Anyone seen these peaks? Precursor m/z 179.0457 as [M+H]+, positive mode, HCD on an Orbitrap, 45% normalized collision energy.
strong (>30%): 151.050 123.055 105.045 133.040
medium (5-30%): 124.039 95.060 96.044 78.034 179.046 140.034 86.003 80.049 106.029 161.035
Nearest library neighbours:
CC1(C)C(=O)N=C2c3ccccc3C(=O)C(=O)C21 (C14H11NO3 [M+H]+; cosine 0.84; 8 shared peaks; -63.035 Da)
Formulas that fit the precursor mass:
C5H7FN2O4 (-3.2 ppm), C8H6N2O3 (+3.3 ppm), C6H8F2N2S (+4.5 ppm)
Molecular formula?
C8H6N2O3
Product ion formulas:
151.050 C7H7N2O2+, 123.055 C6H7N2O+, 105.045 C6H5N2+
